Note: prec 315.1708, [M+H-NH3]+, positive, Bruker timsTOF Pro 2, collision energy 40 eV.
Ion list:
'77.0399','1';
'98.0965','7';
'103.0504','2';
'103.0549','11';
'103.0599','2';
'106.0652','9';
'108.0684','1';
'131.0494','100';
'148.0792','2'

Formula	C18H25N3O3
Groups	amide; benzene ring
Smiles	CC(=O)NC(CC(=O)N(CC(N)=O)C1CCCC1)c1ccccc1
